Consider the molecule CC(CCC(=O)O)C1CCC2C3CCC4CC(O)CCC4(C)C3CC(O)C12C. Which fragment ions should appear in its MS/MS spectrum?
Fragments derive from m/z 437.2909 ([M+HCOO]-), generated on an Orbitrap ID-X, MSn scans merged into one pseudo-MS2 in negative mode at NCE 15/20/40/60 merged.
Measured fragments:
n,m/z,height,assignment
1,343.263,2,C23H35O2-
2,345.278,6,C23H37O2-
3,391.284,100,C24H39O4-
